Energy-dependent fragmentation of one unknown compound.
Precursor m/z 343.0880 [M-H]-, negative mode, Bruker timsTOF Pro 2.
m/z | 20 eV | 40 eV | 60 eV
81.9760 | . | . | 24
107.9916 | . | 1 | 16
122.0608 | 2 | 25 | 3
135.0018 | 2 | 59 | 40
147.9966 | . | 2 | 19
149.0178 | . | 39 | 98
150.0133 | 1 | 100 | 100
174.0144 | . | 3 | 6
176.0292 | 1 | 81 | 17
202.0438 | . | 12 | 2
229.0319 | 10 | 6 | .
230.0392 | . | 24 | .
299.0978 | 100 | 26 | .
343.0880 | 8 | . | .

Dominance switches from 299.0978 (C15H15N4OS-) to 150.0133 (C6H4N3S-) across the collision energy range.
Question: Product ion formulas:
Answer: 299.0978 C15H15N4OS-, 202.0438 C10H8N3S-, 176.0292 C8H6N3S-, 150.0133 C6H4N3S-, 149.0178 C7H5N2S-, 147.9966 C6H2N3S-, 135.0018 C6H3N2S-, 122.0608 C7H8NO-
Question: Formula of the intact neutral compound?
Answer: C16H16N4O3S
Question: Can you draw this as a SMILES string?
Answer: O=C(O)c1occc1CN1CCN(c2ncnc3ccsc23)CC1
